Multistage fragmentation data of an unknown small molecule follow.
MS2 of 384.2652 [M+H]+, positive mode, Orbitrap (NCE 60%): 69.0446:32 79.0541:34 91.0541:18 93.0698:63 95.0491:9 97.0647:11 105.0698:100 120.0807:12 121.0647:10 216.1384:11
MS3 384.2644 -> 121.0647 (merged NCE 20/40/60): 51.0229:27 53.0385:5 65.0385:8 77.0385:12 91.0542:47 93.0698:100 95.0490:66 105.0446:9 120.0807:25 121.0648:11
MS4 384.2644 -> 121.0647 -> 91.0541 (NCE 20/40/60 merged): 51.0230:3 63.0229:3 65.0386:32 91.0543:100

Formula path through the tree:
C23H34N3O2+ -(C15H25N3O)-> C8H9O+ -(CH2O)-> C7H7+
Question: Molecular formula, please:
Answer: C23H33N3O2
Question: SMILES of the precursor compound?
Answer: OC1CC(Cn2cccn2)CC1NCc1ccccc1COC1CCCCC1
